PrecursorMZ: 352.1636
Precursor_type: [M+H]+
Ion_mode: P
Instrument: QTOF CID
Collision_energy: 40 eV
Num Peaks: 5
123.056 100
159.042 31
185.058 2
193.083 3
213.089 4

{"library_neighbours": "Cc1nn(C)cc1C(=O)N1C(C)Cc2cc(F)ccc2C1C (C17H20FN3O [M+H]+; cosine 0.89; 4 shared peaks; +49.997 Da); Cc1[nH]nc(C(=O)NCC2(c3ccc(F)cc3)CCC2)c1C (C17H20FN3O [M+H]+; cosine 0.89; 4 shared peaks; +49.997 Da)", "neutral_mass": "351.1558", "candidate_formulas": "C18H20F3N3O (+1.4 ppm), C12H25N5O5S (-3.7 ppm), C20H21N3O3 (-5.6 ppm), C11H25F3N3O4P (+8.1 ppm), C17H22FN3O4 (-8.9 ppm); 53 CHNOPSFCl formulas within 10 ppm", "formula": "C18H20F3N3O", "fragments": "213.089 C12H12F3+; 159.042 C8H6F3+; 123.056 C6H7N2O+", "rdbe": "9", "groups": "amide; benzene ring; pyrazole; trifluoromethyl", "name": "4,5-dimethyl-N-{2-[4-(trifluoromethyl)phenyl]cyclopentyl}-1H-pyrazole-3-carboxamide", "smiles": "Cc1[nH]nc(C(=O)NC2CCCC2c2ccc(C(F)(F)F)cc2)c1C"}
